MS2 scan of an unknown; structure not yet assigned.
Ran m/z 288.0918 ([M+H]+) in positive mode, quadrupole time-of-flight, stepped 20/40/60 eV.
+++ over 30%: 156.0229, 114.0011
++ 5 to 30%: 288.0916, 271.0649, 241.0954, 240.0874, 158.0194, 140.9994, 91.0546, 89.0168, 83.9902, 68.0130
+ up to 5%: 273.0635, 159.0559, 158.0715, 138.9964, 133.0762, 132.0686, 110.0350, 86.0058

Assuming [M+H]+, what neutral mass results? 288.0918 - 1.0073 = 287.0845 Da.
10 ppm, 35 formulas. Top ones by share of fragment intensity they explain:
C13H13N5OS +1.5 ppm, 96%
C10H14FN5O2S -2.4 ppm, 83%
C12H15ClFN3O2 +2.9 ppm, 62%
C11H18N3O2PS -4.2 ppm, 83%
C12H18ClN3OS -4.8 ppm, 79%
C13H13N5OS was retained as the molecular formula: +1.5 ppm, RDBE 10, best fragment agreement.
Annotated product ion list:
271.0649 C13H11N4OS+, loss of ammonia (H3N)
241.0954 C12H11N5O+, loss of CH3S
240.0874 C12H10N5O+, loss of methanethiol (CH4S)
91.0546 C7H7+, loss of C6H7N5OS
The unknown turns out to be 4-[3-(4-methylphenyl)-1,2,4-oxadiazol-5-yl]-3-(methylsulfanyl)-1H-pyrazol-5-amine; its formula is C13H13N5OS and its SMILES is CSc1n[nH]c(N)c1-c1nc(-c2ccc(C)cc2)no1.
